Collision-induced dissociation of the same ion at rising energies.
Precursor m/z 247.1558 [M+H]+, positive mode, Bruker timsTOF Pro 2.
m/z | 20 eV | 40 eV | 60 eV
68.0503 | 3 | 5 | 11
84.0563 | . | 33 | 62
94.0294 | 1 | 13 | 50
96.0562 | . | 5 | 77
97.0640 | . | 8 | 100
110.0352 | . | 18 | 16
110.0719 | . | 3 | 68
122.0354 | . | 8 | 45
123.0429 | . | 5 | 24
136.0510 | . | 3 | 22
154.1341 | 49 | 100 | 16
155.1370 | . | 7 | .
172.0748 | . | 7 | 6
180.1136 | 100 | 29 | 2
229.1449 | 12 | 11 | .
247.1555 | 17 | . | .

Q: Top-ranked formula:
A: C13H18N4O
Q: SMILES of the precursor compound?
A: C(Cc1cc(NC(=O)c2ccc[nH]2)[nH]n1)C(C)C
